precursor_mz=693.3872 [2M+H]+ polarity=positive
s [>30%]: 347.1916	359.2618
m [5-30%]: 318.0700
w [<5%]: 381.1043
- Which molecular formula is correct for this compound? C19H26N2O4
- Which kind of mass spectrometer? Bruker timsTOF Pro 2
- CE: 20 eV
- Collision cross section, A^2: 271.4
